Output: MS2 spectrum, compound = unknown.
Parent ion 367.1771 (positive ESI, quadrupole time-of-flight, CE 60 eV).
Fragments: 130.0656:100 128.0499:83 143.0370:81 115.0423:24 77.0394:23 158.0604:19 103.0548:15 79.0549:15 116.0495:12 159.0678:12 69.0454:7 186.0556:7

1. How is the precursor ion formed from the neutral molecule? [M+H]+
2. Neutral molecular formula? C20H22N4O3
3. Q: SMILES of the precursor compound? COc1cc(C(=O)NC2CC(Cn3cccn3)CC2O)c2ccccc2n1
